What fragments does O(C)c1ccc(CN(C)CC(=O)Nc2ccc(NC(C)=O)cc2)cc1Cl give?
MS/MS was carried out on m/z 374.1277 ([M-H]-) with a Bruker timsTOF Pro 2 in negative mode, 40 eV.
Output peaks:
+++ [over 30%]: 149.072 [C8H9N2O-] | ++ [5 to 30%]: 106.053 [C6H6N2-] 168.022 [C8H7ClNO-] 189.067 [C10H9N2O2-] | + [up to 5%]: 140.003
Collision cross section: 201.9
